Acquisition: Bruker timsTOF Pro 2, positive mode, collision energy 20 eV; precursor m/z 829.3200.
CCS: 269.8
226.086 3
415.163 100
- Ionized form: [2M+H]+
- Formula: C23H21F3N2O2
- Structure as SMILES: c1(C(F)(F)F)cccc(C(C)NC(=O)CNC(=O)Cc2cccc3ccccc23)c1
